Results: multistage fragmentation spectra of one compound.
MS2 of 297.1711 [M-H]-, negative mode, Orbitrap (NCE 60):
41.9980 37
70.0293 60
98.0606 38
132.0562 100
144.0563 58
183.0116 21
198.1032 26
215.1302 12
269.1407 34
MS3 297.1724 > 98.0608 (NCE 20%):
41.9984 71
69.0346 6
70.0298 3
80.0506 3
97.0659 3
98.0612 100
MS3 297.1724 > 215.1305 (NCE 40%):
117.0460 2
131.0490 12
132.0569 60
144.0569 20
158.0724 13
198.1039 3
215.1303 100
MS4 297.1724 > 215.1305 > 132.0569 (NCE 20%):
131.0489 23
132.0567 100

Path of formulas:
C17H21N4O- -(C12H13N3)-> C5H8NO-
C17H21N4O- -(C5H6O)-> C12H15N4- -(C5H9N)-> C7H6N3-
What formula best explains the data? C17H22N4O
Enter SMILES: N1(c2nc3ccccc3[nH]2)CCC(NC(=O)C2CCC2)CC1
